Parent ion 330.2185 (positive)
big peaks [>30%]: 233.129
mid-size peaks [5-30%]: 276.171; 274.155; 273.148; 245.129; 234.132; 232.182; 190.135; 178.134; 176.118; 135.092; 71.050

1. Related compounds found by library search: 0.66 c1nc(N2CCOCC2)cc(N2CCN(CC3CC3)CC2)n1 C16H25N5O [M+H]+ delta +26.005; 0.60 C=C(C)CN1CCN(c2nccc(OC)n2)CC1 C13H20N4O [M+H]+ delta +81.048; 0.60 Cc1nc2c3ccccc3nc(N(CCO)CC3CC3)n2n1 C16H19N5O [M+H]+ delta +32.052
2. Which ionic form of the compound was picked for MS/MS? [M+H]+
3. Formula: C19H27N3O2
4. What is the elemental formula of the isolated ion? C19H28N3O2+
5. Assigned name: N-{3-[4-(cyclopropylmethyl)piperazin-1-yl]phenyl}oxolane-2-carboxamide
6. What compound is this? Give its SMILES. N1(c2cccc(NC(=O)C3CCCO3)c2)CCN(CC2CC2)CC1
7. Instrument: Bruker timsTOF Pro 2
8. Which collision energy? 40 eV
9. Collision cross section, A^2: 184.7
